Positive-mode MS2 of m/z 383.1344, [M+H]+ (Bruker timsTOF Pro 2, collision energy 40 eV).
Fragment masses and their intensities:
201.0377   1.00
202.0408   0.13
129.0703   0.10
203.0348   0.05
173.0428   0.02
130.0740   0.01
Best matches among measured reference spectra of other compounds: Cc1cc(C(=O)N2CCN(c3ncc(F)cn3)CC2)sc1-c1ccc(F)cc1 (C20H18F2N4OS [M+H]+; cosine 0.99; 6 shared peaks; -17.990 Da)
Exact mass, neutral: 382.1264
Which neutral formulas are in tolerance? C20H19FN4OS (+2.0 ppm), C12H23F5N4S2 (-3.4 ppm), C11H26Cl2F2N6S (-3.5 ppm), C16H25ClF2N2O2S (-5.8 ppm); 136 CHNOPSFCl formulas within 10 ppm
Molecular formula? C20H19FN4OS
Which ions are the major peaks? 201.0377 C12H9OS+
Compound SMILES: Cc1cc(C(=O)N2CCN(c3ncc(F)cn3)CC2)sc1-c1ccccc1
